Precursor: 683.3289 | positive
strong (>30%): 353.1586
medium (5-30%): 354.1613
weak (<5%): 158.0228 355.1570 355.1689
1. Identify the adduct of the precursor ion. [2M+Na]+
2. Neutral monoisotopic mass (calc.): 330.1692
3. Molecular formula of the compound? C17H22N4O3
4. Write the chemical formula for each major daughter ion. 353.1586 C17H22N4NaO3+, 158.0228 C9H4NO2+
5. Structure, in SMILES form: Cc1ccc(C(=O)N2CCCC(c3noc(C(C)C)n3)C2)c(=O)[nH]1
6. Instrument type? Bruker timsTOF Pro 2
7. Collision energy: 40 eV
8. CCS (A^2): 266.7
